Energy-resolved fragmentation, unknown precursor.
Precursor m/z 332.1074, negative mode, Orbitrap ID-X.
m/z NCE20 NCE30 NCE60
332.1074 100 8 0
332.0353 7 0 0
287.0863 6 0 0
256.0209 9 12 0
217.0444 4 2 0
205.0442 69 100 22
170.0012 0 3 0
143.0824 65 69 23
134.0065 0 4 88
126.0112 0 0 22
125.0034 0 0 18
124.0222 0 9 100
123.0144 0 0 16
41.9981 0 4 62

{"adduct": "[M-H]-", "fragments": "205.0442 C10H9N2OS-, 143.0824 C6H11N2O2-, 134.0065 C7H4NS-, 41.9981 CNO-", "formula": "C16H19N3O3S", "smiles": "NC(=O)C1(O)CCN(C(=O)CCc2nc3ccccc3s2)CC1"}
